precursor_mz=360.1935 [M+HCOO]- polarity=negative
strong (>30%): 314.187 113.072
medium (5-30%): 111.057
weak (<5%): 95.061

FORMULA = C18H25N3O2
PRECURSOR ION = C19H26N3O4-
NEUTRAL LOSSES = CH2O2 (formic acid from the adduct) to 314.187
GROUPS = amide; urea; benzene ring
NAME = 2-({[(1-benzylcyclobutyl)methyl]carbamoyl}amino)-N-cyclopropylacetamide
SMILES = O=C(CNC(=O)NCC1(Cc2ccccc2)CCC1)NC1CC1
INSTRUMENT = Bruker timsTOF Pro 2
COLLISION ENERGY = stepped 20/40/60 eV
CCS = 190.5
